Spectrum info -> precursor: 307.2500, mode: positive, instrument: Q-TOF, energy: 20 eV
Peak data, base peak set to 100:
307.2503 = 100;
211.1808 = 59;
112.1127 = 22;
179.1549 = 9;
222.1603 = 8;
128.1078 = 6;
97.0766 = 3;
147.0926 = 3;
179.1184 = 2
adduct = [M+H]+
neutral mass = 306.2420
precursor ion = C17H31N4O+
fragments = 211.1808 C12H23N2O+, 179.1549 C11H19N2+, 112.1127 C7H14N+
formula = C17H30N4O
groups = methoxy; tertiary amine; piperidine; pyrrolidine; imidazole
smiles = COC1CC(c2nc(C)c(C)[nH]2)N(CCN2CCCCC2)C1
